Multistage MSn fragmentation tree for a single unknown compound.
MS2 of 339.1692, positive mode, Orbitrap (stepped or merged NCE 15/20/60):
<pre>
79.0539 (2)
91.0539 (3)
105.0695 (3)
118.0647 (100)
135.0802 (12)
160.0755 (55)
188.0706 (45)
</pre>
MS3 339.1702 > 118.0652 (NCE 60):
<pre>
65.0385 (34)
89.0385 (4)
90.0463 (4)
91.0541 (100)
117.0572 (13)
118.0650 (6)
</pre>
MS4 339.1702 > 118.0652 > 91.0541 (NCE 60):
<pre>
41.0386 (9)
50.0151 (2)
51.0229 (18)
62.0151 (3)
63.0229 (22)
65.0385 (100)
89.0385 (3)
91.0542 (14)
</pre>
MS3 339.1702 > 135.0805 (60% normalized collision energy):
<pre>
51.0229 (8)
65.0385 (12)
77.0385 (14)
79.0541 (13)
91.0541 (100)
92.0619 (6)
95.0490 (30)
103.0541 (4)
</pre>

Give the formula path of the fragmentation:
C20H23N2O3+ -(C12H15NO3)-> C8H8N+ -(CHN)-> C7H7+
C20H23N2O3+ -(C11H12N2O2)-> C9H11O+
Note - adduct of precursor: [M+H]+. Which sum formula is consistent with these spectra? C20H22N2O3. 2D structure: COc1cc(C)cc(CNC(=O)C2Cc3ccccc3N2C(C)=O)c1. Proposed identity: (2S)-1-acetyl-N-[(3-methoxy-5-methylphenyl)methyl]-2,3-dihydro-1H-indole-2-carboxamide.
